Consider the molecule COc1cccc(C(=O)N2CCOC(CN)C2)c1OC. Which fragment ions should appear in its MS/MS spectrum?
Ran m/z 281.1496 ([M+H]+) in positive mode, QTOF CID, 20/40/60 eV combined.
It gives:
#	mz	Height (%)
1	77.039	4
2	121.029	16
3	122.036	17
4	149.024	2
5	150.032	6
6	165.055	100
7	281.152	16
